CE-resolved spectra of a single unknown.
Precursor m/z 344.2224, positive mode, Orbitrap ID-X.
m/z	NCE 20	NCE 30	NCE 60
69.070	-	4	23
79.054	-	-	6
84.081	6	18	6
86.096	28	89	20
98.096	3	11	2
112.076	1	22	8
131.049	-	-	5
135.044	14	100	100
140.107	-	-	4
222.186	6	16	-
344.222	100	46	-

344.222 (C21H30NO3+) dominates at low energy and 135.044 (C8H7O2+) at high energy.
{"adduct": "[M+H]+", "formula": "C21H29NO3", "smiles": "O=C(CCCCCCC=Cc1ccc2c(c1)OCO2)N1CCCCC1", "name": "Piperoleine B", "reported_from": "Piper nigrum, Piper retrofractum"}
